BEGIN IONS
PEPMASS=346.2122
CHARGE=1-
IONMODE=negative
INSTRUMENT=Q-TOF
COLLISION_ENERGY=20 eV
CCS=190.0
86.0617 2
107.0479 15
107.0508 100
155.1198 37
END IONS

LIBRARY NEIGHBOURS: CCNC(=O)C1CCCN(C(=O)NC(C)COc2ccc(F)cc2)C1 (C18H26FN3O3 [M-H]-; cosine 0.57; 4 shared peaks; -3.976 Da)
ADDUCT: [M-H]-
FORMULA: C19H29N3O3
GROUPS: amide, urea, benzene ring, piperidine
SMILES: CCNC(=O)C1CCCN(C(=O)NC(C)COc2cccc(C)c2)C1
NAME: N3-ethyl-N1-[1-(3-methylphenoxy)propan-2-yl]piperidine-1,3-dicarboxamide
